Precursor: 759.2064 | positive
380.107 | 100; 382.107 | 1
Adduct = [2M+H]+
Formula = C20H17N3O3S
Instrument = Bruker timsTOF Pro 2
Collision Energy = 20 eV
Ccs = 265.2
